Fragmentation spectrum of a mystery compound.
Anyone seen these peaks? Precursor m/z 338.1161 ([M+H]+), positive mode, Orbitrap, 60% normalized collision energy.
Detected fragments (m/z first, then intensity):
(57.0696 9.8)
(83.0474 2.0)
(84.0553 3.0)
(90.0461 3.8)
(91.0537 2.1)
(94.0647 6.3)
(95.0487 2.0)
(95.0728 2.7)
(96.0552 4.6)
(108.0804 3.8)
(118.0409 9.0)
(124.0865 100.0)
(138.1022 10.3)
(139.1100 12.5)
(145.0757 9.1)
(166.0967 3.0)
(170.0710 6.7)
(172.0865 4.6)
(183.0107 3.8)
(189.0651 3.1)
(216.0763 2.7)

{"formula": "C15H19N3O4S", "smiles": "Cc1ccc(S(=O)(=O)Nc2cc(C(C)(C)C)[nH]n2)cc1C(=O)O", "name": "5-[(3-tert-butyl-1H-pyrazol-5-yl)sulfamoyl]-2-methylbenzoic acid"}
